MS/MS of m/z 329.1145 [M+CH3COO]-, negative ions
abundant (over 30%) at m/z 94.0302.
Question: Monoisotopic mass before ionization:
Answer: 270.1004
Question: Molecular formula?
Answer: C15H14N2O3
Question: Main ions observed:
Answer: 94.0302 C5H4NO-
Question: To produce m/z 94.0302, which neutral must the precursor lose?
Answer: C12H13NO4
Question: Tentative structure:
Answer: Cc1[nH]ccc1C(=O)Oc1ccc2c(c1)NC(=O)CC2
Question: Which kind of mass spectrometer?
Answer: Bruker timsTOF Pro 2
Question: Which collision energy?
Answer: 60 eV
Question: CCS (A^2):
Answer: 175.9
